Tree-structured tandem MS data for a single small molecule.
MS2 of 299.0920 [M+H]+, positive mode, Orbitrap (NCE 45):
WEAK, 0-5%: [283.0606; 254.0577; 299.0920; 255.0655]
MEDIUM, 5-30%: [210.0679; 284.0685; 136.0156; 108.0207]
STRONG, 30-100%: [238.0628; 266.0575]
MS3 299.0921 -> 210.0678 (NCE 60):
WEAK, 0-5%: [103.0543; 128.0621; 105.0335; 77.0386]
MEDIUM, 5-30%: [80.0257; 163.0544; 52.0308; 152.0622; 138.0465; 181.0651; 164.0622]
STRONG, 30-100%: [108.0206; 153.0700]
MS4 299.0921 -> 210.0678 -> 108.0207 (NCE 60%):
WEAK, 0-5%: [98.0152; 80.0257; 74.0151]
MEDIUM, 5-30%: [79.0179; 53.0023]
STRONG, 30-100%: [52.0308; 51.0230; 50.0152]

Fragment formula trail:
C17H15O5+ -(C3H5O3)-> C14H10O2+
Formula	C17H14O5
Class	Phenylpropanoids and polyketides > Flavonoids > O-methylated flavonoids
Smiles	COc1cc2oc(-c3ccccc3)cc(=O)c2c(O)c1OC
Name	Mosloflavone
Reported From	Muntingia calabura, Mosla soochowensis and others
